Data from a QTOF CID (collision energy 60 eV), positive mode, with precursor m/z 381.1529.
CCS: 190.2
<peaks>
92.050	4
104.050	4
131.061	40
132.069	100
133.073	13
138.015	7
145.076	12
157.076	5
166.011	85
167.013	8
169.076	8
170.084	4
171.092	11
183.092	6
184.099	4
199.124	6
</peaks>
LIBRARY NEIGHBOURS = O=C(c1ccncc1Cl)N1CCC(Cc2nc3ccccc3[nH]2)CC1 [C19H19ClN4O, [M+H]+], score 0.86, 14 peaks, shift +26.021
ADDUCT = [M+H]+
FORMULA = C21H18F2N4O
FRAGMENTS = 171.092 C11H11N2+, 166.011 C8H2F2NO+, 145.076 C9H9N2+, 132.069 C8H8N2+, 131.061 C8H7N2+
SMILES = N#Cc1cc(F)c(C(=O)N2CCC(Cc3nc4ccccc4[nH]3)CC2)c(F)c1
